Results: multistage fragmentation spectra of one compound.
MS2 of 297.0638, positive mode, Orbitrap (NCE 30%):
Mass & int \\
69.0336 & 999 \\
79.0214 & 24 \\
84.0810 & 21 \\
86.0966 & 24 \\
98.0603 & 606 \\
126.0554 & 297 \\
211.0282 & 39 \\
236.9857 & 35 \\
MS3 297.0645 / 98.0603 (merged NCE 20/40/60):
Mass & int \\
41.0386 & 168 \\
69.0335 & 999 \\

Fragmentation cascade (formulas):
C13H14ClN2O4+, minus C8H6ClNO3 gives C5H8NO+
- Precursor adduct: [M+H]+
- Give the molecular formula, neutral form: C13H13ClN2O4
- Propose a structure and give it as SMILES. O=C(CNC(=O)C1CC1)Nc1ccc(Cl)c(C(=O)O)c1
